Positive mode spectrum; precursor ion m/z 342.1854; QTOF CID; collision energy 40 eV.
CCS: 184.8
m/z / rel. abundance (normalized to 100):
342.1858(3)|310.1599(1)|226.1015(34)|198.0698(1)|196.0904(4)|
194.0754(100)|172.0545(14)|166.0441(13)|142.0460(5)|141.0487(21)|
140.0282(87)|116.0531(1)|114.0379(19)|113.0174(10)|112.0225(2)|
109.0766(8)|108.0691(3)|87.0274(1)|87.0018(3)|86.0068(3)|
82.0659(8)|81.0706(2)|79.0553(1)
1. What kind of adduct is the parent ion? [M+H]+
2. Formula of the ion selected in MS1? C16H28N3O3S+
3. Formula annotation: C16H27N3O3S
4. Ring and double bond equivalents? 5
5. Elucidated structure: COCCc1nsc(N2CCC(OCC3CCCCO3)CC2)n1
